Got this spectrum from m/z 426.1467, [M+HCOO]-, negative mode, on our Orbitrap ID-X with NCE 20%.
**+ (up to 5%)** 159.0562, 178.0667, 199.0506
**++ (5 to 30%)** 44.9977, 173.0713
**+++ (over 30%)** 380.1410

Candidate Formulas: C21H20FN3O3 (-1.0 ppm), C11H26F3N5O2S2 (+1.3 ppm), C15H21FN7O2P (+1.7 ppm), C13H22ClF2N7O2 (-1.7 ppm), C16H20F5N3O2 (+2.4 ppm); 46 CHNOPSFCl formulas within 5 ppm
Formula: C21H20FN3O3
Rdbe: 13
Smiles: COc1cc2c(cc1F)CCC2NC(=O)Cn1c(C)nc2ccccc2c1=O
